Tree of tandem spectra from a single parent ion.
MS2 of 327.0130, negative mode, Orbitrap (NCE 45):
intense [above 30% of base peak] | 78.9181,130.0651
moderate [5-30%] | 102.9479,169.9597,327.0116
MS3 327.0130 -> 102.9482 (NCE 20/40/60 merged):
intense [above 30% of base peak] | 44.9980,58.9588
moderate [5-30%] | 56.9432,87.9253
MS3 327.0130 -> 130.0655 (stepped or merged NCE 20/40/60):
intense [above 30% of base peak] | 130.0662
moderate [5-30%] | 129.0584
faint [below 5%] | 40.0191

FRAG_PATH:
C16H12BrN2O- -(C7H4BrNO)-> C9H8N-
1. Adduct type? [M-H]-
2. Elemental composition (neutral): C16H13BrN2O
3. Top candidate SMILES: Cc1ccc(C2C=NN(c3ccc(Br)cc3)C2=O)cc1
